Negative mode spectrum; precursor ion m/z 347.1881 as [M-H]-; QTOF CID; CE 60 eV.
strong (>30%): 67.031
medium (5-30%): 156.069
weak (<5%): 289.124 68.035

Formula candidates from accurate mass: C21H24N4O (+1.0 ppm), C11H22F2N10O (+2.2 ppm), C15H28F4O4 (+8.6 ppm), C21H29FOS (+8.8 ppm); 36 CHNOPSFCl formulas within 10 ppm. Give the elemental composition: C21H24N4O. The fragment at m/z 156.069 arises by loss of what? C11H15N2O. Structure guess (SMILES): c1cc(NC(=O)c2cccc(Cn3ccnc3)c2)ccc1CCN(C)C. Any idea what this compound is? N-{4-[2-(dimethylamino)ethyl]phenyl}-3-[(1H-imidazol-1-yl)methyl]benzamide.
